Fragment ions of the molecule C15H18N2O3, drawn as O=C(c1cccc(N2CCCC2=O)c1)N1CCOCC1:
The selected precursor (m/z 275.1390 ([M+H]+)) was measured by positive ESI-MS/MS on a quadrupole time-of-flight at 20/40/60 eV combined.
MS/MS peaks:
mz[91.055]=2
mz[104.050]=8 <C7H6N+>
mz[115.055]=4 <C9H7+>
mz[132.045]=7 <C8H6NO+>
mz[132.082]=4 <C9H10N+>
mz[160.076]=39 <C10H10NO+>
mz[188.072]=100 <C11H10NO2+>
mz[275.140]=19 <C15H19N2O3+>
CCS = 163.0
